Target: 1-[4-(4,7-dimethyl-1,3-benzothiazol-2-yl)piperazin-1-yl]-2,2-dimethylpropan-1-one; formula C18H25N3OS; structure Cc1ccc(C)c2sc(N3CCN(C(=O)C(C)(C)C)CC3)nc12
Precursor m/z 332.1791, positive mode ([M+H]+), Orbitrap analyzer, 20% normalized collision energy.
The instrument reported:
57.0697/0.315 [C4H9+] 248.1216/0.075 [C13H18N3S+] 332.1790/1.000 [C18H26N3OS+]
